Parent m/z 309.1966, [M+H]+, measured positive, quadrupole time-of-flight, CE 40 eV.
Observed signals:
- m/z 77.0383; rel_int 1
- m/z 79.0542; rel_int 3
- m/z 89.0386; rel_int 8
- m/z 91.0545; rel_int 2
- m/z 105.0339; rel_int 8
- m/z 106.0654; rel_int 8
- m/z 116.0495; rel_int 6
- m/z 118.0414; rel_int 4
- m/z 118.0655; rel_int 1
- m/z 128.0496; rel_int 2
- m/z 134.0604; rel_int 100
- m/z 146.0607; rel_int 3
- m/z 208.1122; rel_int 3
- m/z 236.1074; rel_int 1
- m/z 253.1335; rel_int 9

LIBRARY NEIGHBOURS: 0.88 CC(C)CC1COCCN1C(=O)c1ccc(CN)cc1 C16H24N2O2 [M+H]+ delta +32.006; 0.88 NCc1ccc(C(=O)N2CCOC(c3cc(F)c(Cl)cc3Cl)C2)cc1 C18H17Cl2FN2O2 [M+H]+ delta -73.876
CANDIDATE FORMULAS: C20H24N2O (+1.5 ppm), C10H25FN8S (-4.4 ppm), C15H24F4N2 (+5.7 ppm); 17 CHNOPSFCl formulas within 10 ppm
FORMULA: C20H24N2O
FRAGMENTS: 253.1335 C16H17N2O+; 134.0604 C8H8NO+; 118.0414 C8H6O+; 116.0495 C8H6N+; 106.0654 C7H8N+; 105.0339 C7H5O+; 89.0386 C7H5+; 79.0542 C6H7+
DIAGNOSTIC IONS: 105.0339 = benzoyl, 91.0545 = benzyl/tropylium
GROUPS: amide; primary amine; benzene ring
SMILES: CC(C)(C)c1ccc2c(c1)CCN2C(=O)c1ccc(CN)cc1
